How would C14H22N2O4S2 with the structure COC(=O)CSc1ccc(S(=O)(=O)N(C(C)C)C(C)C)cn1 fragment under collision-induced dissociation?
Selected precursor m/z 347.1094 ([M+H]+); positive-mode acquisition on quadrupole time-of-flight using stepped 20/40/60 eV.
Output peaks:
HIGH: 124.0218 [C6H6NS+], 202.9949, 245.0417 [C9H13N2O2S2+], 347.1104 [C14H23N2O4S2+]. MID: 78.0341 [C5H4N+], 112.0218 [C5H6NS+], 123.0138 [C6H5NS+], 140.0168 [C6H6NOS+], 168.0117 [C7H6NO2S+], 187.9839 [C6H6NO2S2+], 215.9789 [C7H6NO3S2+], 315.0839 [C13H19N2O3S2+].
CCS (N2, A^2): 179.9
